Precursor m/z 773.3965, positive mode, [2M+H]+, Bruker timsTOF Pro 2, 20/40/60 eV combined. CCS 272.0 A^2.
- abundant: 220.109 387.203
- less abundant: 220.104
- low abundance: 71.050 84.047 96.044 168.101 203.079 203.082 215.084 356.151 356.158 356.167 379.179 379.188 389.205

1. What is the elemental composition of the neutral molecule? C20H26N4O4
2. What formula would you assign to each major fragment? 220.109 C11H14N3O2+
3. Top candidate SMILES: Cc1noc2nc(C(C)C)cc(C(=O)NC3CCC(=O)NC3C3CCCO3)c12
